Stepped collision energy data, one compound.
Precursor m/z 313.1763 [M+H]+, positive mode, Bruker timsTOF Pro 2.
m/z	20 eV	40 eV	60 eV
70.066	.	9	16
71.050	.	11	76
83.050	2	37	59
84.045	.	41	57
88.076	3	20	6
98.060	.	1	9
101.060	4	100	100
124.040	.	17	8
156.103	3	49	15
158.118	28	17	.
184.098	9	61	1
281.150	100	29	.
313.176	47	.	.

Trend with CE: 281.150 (C14H21N2O4+) dominant early, 101.060 (C5H9O2+) dominant late.
1. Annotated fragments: 281.150 C14H21N2O4+; 184.098 C9H14NO3+; 158.118 C8H16NO2+; 156.103 C8H14NO2+; 124.040 C6H6NO2+; 101.060 C5H9O2+; 88.076 C4H10NO+; 84.045 C4H6NO+
2. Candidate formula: C15H24N2O5
3. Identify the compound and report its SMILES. O=C(NCC1(C(=O)OC)CC1)N1CC(C)OC2(CCOC2)C1
